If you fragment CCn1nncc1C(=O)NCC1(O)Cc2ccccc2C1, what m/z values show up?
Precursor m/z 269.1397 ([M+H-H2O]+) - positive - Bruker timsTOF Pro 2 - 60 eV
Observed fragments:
128.0618 100
127.0541 22
96.0187 18
80.0493 6
79.0557 7
76.0305 6
CCS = 164.3
